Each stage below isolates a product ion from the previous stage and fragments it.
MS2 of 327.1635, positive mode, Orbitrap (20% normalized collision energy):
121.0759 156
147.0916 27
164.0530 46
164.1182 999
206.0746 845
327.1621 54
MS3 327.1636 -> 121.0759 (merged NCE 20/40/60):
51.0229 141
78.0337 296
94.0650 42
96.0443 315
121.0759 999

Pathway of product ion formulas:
C18H23N4S+ -(C11H14N2S)-> C7H9N2+
Adduct	[M+H]+
Formula	C18H22N4S
Smiles	c1(C)ccc(NC(=S)N2CCN(c3ccccn3)CC2)c(C)c1
Name	N-(2,4-dimethylphenyl)-4-pyridin-2-ylpiperazine-1-carbothioamide
